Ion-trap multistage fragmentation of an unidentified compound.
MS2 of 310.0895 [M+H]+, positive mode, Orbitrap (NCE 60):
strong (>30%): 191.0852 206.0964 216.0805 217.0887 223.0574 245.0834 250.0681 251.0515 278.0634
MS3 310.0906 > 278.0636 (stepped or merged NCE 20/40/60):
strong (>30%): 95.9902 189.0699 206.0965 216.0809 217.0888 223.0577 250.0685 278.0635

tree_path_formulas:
C18H16NO2S+ -(CH4O)-> C17H12NOS+
1. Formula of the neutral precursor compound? C18H15NO2S
2. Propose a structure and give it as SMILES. COC(=O)c1c(-c2ccc(-c3ccccc3)cc2)csc1N
